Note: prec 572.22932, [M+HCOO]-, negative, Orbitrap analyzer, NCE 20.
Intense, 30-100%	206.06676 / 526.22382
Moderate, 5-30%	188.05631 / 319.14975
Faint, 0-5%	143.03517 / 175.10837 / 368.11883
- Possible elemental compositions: C19H40F2NO11P (+0.8 ppm), C21H35F6NO7 (-1.2 ppm), C20H37N3O13 (-2.9 ppm), C24H37F4NO5S (-3.3 ppm); 145 CHNOPSFCl formulas within 5 ppm
- Suggest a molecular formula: C20H37N3O13
- Molecular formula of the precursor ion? C21H38N3O15-
- Fragmentation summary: 526.22382 C20H36N3O13-, 319.14975 C13H23N2O7-, 206.06676 C7H12NO6-, 188.05631 C7H10NO5-
- Which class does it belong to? Organooxygen compounds / Carbohydrates and carbohydrate conjugates
- What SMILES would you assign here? CNC1CC(N)C(O)C(OC2OC(CO)C(O)C3OC4(OC(C(N)CO)C(O)C(O)C4O)OC23)C1O
- Identity: hygromycin b
- Which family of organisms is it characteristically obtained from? Streptomycetaceae
